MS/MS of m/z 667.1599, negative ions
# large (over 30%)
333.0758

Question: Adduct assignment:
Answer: [2M-H]-
Question: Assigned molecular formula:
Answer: C15H15ClN4O3
Question: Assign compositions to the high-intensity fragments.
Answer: 333.0758 C15H14ClN4O3-
Question: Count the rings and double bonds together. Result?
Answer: 10
Question: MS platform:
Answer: Bruker timsTOF Pro 2
Question: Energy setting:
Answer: 20 eV
Question: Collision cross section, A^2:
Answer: 235.1
